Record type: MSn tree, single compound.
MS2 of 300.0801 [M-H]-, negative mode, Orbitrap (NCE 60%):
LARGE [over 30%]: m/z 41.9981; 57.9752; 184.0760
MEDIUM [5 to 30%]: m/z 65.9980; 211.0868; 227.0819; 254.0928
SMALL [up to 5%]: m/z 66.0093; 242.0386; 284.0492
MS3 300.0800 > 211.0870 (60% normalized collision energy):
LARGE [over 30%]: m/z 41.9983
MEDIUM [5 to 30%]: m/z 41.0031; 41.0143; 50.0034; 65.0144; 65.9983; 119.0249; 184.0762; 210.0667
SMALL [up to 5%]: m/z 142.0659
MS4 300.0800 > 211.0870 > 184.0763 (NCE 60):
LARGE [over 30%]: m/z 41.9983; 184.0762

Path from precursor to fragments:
C15H14N3O2S- -(C2H3NOS)-> C13H11N2O- -(CHN)-> C12H10NO-
{"formula": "C15H15N3O2S", "smiles": "CSc1nc(=O)c2c([nH]1)NC(=O)CC2c1ccc(C)cc1"}
